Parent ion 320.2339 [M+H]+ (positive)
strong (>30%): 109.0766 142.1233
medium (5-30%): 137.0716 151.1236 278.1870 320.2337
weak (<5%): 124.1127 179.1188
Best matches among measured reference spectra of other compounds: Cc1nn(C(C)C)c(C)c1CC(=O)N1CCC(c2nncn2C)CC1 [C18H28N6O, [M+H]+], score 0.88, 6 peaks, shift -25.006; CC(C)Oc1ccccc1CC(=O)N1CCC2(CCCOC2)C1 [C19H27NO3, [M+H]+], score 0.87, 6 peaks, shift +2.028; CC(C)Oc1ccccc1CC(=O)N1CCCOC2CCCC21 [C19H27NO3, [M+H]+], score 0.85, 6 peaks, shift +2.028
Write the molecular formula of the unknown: C18H29N3O2
Determine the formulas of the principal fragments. 278.1870 C15H24N3O2+, 142.1233 C8H16NO+, 109.0766 C6H9N2+
Losses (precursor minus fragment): C3H6 (propene) to 278.1870
Suggested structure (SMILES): c1(C)c(CC(=O)N2CC3(C)COCC3(C)C2)c(C)nn1C(C)C
Instrument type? Bruker timsTOF Pro 2
CE: 40 eV
Collision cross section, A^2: 184.0
